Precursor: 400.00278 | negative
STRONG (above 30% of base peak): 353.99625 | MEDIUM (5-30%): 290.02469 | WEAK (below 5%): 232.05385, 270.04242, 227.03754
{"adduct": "[M+HCOO]-", "neutral_mass": "355.0048", "candidate_formulas": "C10H8ClF6NO4 (-0.1 ppm), C12H15Cl2NO5S (-0.6 ppm), C12H11ClN5O2PS (-3.9 ppm); 61 CHNOPSFCl formulas within 5 ppm", "formula": "C12H15Cl2NO5S", "fragments": "353.99625 C12H14Cl2NO5S-, 290.02469 C11H13ClNO4S-", "neutral_losses": "CH2O2 (formic acid from the adduct) to 353.99625", "class": "Benzenoids > Benzene and substituted derivatives > Benzenesulfonyl compounds", "smiles": "CS(=O)(=O)c1ccc(C(O)C(CO)NC(=O)C(Cl)Cl)cc1", "name": "thiamphenicol", "instrument": "Orbitrap ID-X", "collision_energy": "15% (normalized)"}
